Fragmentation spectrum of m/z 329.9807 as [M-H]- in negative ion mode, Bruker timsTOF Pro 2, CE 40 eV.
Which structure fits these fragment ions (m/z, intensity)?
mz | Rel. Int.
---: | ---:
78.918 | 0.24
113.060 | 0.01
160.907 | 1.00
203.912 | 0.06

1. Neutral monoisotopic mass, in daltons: 330.9878
2. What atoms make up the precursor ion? C12H13BrNO3S-
3. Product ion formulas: 203.912 C5H3BrNOS-; 160.907 C4H2BrS-; 78.918 Br-
4. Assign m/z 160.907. C4H2BrS-
5. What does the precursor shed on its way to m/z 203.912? C7H10O2
6. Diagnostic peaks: 78.918 = bromide
7. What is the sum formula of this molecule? C12H14BrNO3S
8. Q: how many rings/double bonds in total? 6
9. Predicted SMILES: C(NC(=O)c1cc(Br)cs1)C(CC1CC1)C(=O)O
